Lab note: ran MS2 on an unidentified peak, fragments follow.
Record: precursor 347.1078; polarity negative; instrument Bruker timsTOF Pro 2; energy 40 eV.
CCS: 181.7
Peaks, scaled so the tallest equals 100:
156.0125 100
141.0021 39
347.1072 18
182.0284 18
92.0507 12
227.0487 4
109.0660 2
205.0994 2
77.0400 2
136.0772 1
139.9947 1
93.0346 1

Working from [M-H]-: M = 347.1078 + 1.0073 = 348.1151 Da.
Of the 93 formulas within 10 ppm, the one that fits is C17H20N2O4S (+2.0 ppm, RDBE 9).
Assign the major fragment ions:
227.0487 C9H11N2O3S-, loss of C8H8O
182.0284 C8H8NO2S-, loss of C9H11NO2
156.0125 C6H6NO2S-, loss of C11H13NO2
141.0021 C6H5O2S-, loss of C11H14N2O2
92.0507 C6H6N-, loss of C11H13NO4S
Verdict: (2S)-2-benzenesulfonamido-N-(4,5,6,7-tetrahydro-1-benzofuran-4-yl)propanamide, formula C17H20N2O4S, SMILES CC(NS(=O)(=O)c1ccccc1)C(=O)NC1CCCc2occc21.
